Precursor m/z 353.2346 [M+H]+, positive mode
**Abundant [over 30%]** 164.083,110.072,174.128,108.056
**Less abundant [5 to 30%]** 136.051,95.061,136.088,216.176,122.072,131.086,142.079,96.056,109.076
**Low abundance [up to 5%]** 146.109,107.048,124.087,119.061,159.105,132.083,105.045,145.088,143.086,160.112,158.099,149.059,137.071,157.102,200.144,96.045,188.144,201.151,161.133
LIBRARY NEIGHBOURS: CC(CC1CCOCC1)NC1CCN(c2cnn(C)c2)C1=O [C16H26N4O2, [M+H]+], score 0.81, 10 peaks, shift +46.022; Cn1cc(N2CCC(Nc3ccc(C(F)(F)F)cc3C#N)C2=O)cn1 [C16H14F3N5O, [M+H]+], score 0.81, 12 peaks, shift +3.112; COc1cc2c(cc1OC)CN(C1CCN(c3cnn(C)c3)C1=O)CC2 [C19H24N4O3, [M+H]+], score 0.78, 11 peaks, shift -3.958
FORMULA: C21H28N4O
FRAGMENTS: 174.128 C12H16N+; 164.083 C8H10N3O+; 110.072 C5H8N3+
RDBE: 10
GROUPS: lactam; tertiary amine; benzene ring; pyrazole
SMILES: C1c2cc(C(C)(C)C)ccc2CCN1C1CCN(c2cnn(C)c2)C1=O
INSTRUMENT: Bruker timsTOF Pro 2
COLLISION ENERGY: 60 eV
CCS: 198.0
